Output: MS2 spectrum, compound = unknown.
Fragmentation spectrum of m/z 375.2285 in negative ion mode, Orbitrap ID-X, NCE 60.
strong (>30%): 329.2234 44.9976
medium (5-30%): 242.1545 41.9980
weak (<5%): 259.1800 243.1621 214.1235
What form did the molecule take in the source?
[M+HCOO]-
Formula:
C20H30N2O2
Moieties:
amide; benzene ring
Structure, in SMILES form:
C(=O)(Nc1ccc(C2(C(=O)NC(C)C)CCCCC2)cc1)C(C)C
